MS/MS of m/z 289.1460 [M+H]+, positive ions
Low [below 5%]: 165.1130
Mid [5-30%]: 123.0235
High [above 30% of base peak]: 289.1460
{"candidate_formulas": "C15H17FN4O (+0.3 ppm), C7H19ClF2N8 (-0.7 ppm), C17H21ClN2 (-2.1 ppm), C14H24O4S (-2.8 ppm); 11 CHNOPSFCl formulas within 5 ppm", "formula": "C15H17FN4O", "precursor_ion": "C15H18FN4O+", "smiles": "Cn1ccnc1N1CCN(C(=O)c2ccc(F)cc2)CC1", "instrument": "Orbitrap ID-X", "collision_energy": "NCE 20%"}
